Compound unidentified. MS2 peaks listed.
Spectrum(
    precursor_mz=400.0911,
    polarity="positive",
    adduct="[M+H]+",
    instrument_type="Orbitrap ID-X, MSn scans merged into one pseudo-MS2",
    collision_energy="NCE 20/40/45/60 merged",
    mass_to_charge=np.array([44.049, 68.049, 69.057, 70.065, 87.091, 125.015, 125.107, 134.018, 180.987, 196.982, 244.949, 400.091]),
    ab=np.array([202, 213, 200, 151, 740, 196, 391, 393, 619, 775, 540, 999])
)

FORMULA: C17H22ClN3O2S2
SMILES: Cc1sc2ccc(Cl)cc2c1S(=O)(=O)N1CCC(N2CCNCC2)C1
